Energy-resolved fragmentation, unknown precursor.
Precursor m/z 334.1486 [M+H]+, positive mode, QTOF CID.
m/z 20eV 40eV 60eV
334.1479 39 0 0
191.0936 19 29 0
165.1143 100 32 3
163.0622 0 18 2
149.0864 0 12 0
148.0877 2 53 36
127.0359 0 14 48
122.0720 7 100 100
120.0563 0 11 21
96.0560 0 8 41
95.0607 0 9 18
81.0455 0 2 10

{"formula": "C16H17F2N5O", "smiles": "O=C(NCc1cc(F)ccc1F)N1CCN(c2cccnn2)CC1"}
